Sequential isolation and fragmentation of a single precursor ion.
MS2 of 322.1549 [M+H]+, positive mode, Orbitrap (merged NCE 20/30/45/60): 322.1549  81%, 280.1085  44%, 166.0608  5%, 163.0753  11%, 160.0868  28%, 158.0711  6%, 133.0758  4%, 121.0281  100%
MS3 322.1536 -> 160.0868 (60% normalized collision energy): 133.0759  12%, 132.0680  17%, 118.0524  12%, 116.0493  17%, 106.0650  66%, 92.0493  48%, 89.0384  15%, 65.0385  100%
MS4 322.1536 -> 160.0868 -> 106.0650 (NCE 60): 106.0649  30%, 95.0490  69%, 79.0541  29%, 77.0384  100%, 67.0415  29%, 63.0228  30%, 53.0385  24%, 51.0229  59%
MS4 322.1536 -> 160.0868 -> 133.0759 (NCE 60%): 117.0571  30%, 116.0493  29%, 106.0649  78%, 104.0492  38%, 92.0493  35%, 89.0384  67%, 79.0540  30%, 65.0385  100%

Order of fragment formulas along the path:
C19H20N3O2+ -(C10H10O2)-> C9H10N3+ -(C2H2N2)-> C7H8N+
C19H20N3O2+ -(C10H10O2)-> C9H10N3+ -(CHN)-> C8H9N2+
1. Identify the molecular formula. C19H19N3O2
2. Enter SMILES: O=C(Nc1cccc(-c2ccn[nH]2)c1)c1ccc(OC(C)C)cc1
